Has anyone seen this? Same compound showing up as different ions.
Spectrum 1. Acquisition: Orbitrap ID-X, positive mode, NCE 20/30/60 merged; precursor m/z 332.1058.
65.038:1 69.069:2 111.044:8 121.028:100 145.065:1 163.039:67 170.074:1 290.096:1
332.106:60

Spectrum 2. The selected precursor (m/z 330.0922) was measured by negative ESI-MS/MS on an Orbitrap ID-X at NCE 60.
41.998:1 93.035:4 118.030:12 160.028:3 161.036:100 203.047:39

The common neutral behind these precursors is 331.0985 from 332.1058 as [M+H]+; 331.0995 from 330.0922 as [M-H]-.
From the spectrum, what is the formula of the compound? C16H17N3O3S. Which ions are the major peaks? from the [M+H]+ precursor, 163.039 C9H7O3+; 121.028 C7H5O2+. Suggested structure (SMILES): CC(=O)Oc1cccc(C(=O)Nc2nnc(C3CCCC3)s2)c1. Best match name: 3-[(5-cyclopentyl-1,3,4-thiadiazol-2-yl)carbamoyl]phenyl acetate.
